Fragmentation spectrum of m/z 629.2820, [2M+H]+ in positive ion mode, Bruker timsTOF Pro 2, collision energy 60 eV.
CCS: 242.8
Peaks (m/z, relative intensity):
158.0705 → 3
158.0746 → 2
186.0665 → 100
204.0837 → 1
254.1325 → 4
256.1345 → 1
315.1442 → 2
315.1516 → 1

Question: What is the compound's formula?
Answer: C16H18N4O3
Question: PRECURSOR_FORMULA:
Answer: C32H37N8O6+
Question: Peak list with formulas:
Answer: 186.0665 C10H8N3O+
Question: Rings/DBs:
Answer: 10
Question: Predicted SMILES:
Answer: Cc1nnc(-c2ccc(C(=O)N3CCCC(C(=O)O)C3)cc2)[nH]1
